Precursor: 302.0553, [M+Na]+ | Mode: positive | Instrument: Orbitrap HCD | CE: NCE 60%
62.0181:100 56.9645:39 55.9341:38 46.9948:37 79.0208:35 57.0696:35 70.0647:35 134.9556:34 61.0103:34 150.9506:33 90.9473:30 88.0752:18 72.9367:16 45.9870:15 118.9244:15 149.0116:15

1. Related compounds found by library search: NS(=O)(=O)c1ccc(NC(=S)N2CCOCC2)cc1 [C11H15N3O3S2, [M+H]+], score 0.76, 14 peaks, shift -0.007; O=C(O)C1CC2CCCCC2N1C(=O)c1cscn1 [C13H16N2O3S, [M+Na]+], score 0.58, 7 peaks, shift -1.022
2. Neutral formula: C14H14ClNO3
